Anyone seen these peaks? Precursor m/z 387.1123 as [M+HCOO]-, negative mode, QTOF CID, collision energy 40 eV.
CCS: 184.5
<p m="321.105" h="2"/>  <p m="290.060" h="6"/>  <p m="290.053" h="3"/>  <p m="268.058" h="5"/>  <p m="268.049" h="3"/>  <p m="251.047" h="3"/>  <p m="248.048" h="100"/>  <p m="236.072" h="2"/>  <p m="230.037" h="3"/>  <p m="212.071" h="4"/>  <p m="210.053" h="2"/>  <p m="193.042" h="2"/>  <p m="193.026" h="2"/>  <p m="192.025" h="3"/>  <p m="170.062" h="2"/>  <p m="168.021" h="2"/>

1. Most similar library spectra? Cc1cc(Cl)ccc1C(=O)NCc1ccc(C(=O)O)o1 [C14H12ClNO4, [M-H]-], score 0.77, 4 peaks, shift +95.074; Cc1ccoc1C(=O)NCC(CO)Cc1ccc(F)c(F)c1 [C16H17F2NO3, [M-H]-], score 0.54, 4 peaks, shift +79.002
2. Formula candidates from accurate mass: C11H21Cl2FN6O (+0.9 ppm), C16H20ClFN2O3 (-1.6 ppm), C17H15FN4O3 (+3.7 ppm); 74 CHNOPSFCl formulas within 10 ppm
3. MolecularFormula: C16H20ClFN2O3
4. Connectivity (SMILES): CNC(=O)CC1(O)CCCN(C(=O)c2ccc(C)c(Cl)c2F)C1
